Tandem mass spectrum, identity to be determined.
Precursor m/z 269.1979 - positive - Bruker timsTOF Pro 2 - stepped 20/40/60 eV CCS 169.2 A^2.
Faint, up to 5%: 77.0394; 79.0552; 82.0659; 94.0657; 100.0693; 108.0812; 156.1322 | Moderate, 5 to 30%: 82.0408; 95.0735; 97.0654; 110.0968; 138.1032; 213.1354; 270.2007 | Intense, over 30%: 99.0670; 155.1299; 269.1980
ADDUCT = [M+H]+
FORMULA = C13H24N4O2
SMILES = CC(C)(C)n1cc(CNC2(CO)CCOCC2)nn1
